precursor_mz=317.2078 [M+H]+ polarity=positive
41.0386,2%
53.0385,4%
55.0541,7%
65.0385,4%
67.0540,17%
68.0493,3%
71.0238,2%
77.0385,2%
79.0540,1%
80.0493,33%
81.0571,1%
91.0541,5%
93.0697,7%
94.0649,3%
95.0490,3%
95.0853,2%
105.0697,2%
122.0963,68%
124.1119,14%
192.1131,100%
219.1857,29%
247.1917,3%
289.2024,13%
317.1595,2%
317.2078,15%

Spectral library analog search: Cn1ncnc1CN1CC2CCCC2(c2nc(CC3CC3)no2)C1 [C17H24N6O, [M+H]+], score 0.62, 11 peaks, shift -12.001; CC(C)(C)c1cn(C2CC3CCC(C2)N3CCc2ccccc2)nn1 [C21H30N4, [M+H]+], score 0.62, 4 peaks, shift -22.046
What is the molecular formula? C16H24N6O
Determine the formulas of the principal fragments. 192.1131 C10H14N3O+; 124.1119 C8H14N+; 122.0963 C8H12N+; 93.0697 C7H9+; 91.0541 C7H7+; 80.0493 C5H6N+; 67.0540 C5H7+; 55.0541 C4H7+
Can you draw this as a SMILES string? CC(C)(C)c1cn(C2CC3CCC(C2)N3Cc2nnco2)nn1
Instrument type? Orbitrap ID-X, MSn scans merged into one pseudo-MS2
Energy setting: NCE 20/30/40/60 merged
